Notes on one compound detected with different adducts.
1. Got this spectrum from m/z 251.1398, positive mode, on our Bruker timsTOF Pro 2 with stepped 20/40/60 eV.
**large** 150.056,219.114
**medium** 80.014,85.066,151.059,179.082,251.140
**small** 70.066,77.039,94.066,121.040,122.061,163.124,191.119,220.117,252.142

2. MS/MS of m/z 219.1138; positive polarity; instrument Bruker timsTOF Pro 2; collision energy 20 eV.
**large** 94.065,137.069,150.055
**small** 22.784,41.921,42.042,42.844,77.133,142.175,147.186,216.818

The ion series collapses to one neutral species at 250.1325 from 251.1398 as [M+H]+, 250.1327 from 219.1138 as [M+H-CH3OH]+.
FORMULA: C13H18N2O3
FRAGMENTS: from the [M+H]+ precursor, 219.114 C12H15N2O2+, 179.082 C9H11N2O2+, 150.056 C8H8NO2+, 85.066 C5H9O+, 80.014 C4H2NO+
NAME: 3-[2-(methoxymethyl)azetidine-1-carbonyl]-4,5,6,7-tetrahydro-2,1-benzoxazole
SMILES: COCC1CCN1C(=O)c1onc2c1CCCC2
